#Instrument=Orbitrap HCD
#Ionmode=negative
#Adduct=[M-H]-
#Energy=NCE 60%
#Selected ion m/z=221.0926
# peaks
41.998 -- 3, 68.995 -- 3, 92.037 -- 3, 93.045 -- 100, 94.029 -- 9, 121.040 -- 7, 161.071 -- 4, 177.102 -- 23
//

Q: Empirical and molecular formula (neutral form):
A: C11H14N2O3
Q: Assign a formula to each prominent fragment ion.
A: 177.102 C10H13N2O-, 94.029 C5H4NO-, 93.045 C5H5N2-
Q: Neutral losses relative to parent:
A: CO2 (carbon dioxide) to 177.102
Q: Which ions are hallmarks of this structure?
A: 41.998 = cyanate
Q: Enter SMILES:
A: CC(C)(C)C(=O)Nc1ccncc1C(=O)O
